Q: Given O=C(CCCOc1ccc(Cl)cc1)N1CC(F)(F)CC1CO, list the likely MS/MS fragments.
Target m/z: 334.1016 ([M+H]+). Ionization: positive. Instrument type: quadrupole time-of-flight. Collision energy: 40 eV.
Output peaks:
Abundant (> 30 %): m/z 206.0992
Less abundant (5–30 %): m/z 138.0729 120.0622 141.0101 81.0337 142.0665 98.0603
